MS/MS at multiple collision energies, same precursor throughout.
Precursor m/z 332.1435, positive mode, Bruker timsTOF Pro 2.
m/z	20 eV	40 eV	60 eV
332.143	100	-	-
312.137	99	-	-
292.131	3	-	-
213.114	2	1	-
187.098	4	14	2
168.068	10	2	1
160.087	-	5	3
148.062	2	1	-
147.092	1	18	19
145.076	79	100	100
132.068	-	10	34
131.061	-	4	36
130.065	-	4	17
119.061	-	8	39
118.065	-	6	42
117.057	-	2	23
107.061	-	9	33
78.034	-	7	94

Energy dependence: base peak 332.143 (C15H16F2N7+) at low CE -> 145.076 (C9H9N2+) at high CE.
adduct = [M+H]+
fragments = 312.137 C15H15FN7+, 168.068 C6H7FN5+, 147.092 C9H11N2+, 145.076 C9H9N2+, 131.061 C8H7N2+, 130.065 C9H8N+, 119.061 C7H7N2+, 118.065 C8H8N+
formula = C15H15F2N7
smiles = FC(F)c1nnc2ccc(NC3CCN(c4ccccn4)C3)nn12
